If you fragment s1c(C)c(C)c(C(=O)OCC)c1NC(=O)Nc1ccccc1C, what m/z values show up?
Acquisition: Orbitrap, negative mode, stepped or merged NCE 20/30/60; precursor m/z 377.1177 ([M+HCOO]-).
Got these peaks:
+++, 30-100% | 152.0168	198.0586 [C9H12NO2S-]
++, 5-30% | 331.1109 [C17H19N2O3S-]
